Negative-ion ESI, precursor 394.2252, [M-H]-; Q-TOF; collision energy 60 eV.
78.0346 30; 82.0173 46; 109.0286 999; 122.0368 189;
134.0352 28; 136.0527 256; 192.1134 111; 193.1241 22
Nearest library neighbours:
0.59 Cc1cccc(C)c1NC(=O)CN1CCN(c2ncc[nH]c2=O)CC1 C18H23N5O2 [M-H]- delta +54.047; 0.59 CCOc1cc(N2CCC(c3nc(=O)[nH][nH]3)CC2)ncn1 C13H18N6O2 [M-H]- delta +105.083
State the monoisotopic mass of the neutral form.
395.2321
Formula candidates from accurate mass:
C14H31ClFN9O (+0.2 ppm), C22H29N5O2 (+0.9 ppm), C20H28F3N5 (+7.1 ppm), C19H33N5O2S (-7.6 ppm), C17H27F2N9 (-8.3 ppm); 36 CHNOPSFCl formulas within 10 ppm
Which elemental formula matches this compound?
C22H29N5O2
Structure, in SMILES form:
O=C(NCc1cccnc1)C1CCN(c2cncc(OCC3CCCC3)n2)CC1
Common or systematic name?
1-[6-(cyclopentylmethoxy)pyrazin-2-yl]-N-[(pyridin-3-yl)methyl]piperidine-4-carboxamide
